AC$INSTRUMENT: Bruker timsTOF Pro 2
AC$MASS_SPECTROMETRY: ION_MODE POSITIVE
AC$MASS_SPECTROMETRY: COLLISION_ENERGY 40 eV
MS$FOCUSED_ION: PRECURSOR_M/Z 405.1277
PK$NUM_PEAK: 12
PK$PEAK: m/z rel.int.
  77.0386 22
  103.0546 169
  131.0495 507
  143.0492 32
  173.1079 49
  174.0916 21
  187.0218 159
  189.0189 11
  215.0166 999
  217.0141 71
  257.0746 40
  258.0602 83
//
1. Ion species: [M+H]+
2. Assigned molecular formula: C23H20N2O3S
3. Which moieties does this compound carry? amide, lactam, benzene ring, thiophene
4. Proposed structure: O=C1CC(c2ccccc2)N(C(=O)c2cc3c(s2)-c2ccccc2OC3)CCN1
5. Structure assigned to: 7-phenyl-1-{4H-thieno[3,2-c]chromene-2-carbonyl}-1,4-diazepan-5-one
